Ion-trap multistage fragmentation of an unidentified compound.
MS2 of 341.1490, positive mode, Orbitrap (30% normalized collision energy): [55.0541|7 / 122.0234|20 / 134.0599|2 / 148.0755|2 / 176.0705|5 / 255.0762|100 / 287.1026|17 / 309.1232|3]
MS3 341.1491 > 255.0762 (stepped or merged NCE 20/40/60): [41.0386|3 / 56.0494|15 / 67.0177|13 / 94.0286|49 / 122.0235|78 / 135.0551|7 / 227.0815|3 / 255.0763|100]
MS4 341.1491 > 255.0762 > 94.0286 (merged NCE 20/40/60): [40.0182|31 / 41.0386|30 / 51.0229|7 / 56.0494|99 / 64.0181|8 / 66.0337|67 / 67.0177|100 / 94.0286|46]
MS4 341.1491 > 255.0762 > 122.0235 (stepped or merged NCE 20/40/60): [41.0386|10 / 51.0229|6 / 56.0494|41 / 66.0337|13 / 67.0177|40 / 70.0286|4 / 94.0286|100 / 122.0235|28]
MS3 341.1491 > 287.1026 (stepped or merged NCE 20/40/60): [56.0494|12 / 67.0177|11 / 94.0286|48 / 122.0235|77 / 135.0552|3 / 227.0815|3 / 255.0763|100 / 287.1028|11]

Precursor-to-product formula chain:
C19H21N2O4+ -(C5H10O)-> C14H11N2O3+ -(C9H7NO2)-> C5H4NO+
C19H21N2O4+ -(C5H10O)-> C14H11N2O3+ -(C8H7NO)-> C6H4NO2+
C19H21N2O4+ -(C4H6)-> C15H15N2O4+
Which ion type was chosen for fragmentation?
[M+H]+
Anyone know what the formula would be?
C19H20N2O4
Please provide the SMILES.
COC(=O)c1ccccc1N(C)C(=O)c1ccnc(OCC2CC2)c1
